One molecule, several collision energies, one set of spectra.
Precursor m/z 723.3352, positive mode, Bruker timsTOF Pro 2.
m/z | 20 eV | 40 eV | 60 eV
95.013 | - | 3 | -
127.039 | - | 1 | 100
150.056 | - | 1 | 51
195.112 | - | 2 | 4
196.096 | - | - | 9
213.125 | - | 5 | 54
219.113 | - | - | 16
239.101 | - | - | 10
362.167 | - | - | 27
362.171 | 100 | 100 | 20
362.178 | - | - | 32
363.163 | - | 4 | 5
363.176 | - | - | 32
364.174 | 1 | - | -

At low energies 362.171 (C18H24N3O5+) dominates the spectrum; 127.039 (C6H7O3+) does so at high energies.
Adduct: [2M+H]+
Formula: C18H23N3O5
Smiles: COC(=O)C1(C(=O)NC2CCN(C(=O)c3conc3C3CCC3)C2)CC1
